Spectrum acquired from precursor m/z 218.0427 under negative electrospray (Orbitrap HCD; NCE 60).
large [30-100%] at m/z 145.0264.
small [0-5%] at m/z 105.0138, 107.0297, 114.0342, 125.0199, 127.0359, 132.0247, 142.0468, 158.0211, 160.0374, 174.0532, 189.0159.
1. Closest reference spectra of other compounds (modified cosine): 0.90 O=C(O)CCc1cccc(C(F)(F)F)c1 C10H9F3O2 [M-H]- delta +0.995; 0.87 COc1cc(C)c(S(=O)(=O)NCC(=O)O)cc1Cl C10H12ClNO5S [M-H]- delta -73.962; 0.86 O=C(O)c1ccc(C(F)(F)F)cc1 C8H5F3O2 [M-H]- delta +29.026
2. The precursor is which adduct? [M-H]-
3. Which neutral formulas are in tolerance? C12H7F2NO (+1.9 ppm), C7H5N7O2 (-2.3 ppm), C9H8F3NO2 (-3.4 ppm); 5 CHNOPSFCl formulas within 5 ppm
4. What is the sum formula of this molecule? C9H8F3NO2
5. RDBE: 5
6. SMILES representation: O=C(O)CNc1cccc(C(F)(F)F)c1
